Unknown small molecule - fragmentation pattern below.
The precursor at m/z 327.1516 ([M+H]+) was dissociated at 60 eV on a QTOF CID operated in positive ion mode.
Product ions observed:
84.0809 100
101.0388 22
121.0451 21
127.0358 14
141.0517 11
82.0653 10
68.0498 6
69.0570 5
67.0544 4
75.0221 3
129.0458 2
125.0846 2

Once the [M+H]+ adduct is accounted for, M = 327.1516 - 1.0073 = 326.1443 Da.
Of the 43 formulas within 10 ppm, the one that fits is C16H20F2N2O3 (+0.4 ppm, RDBE 7).
The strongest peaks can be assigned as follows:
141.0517 C8H7F2+, loss of C8H14N2O3
127.0358 C7H5F2+, loss of C9H16N2O3
121.0451 C8H6F+, loss of C8H15FN2O3
101.0388 C8H5+, loss of C8H16F2N2O3
84.0809 C5H10N+, loss of C11H11F2NO3
82.0653 C5H8N+, loss of C11H13F2NO3
69.0570 C4H7N+, loss of C12H14F2NO3
68.0498 C4H6N+, loss of C12H15F2NO3
67.0544 C5H7+, loss of C11H14F2N2O3
Substructures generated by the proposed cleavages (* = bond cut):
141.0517 *CCc1cc(F)ccc1F
127.0358 *Cc1cc(F)ccc1F
84.0809 *N1CCC(*)(C)C1
82.0653 *N1CCC(*)(C)C1
Confirmed: CC1(NCC(=O)O)CCN(C(=O)CCc2cc(F)ccc2F)C1 (C16H20F2N2O3).
